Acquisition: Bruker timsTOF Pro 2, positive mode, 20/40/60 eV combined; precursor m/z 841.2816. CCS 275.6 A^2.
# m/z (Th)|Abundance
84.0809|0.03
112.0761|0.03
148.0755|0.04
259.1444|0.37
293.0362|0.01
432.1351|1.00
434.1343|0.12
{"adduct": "[2M+Na]+", "neutral_mass": "409.1460", "formula": "C22H23N3O3S", "fragments": "432.1351 C22H23N3NaO3S+; 259.1444 C15H19N2O2+; 148.0755 C9H10NO+; 112.0761 C6H10NO+", "diagnostic_ions": "84.0809 = tetrahydropyridinium (piperidine type)", "smiles": "O=C(C1CN(Cc2cc(-c3cccs3)on2)c2ccccc2O1)N1CCCCC1"}
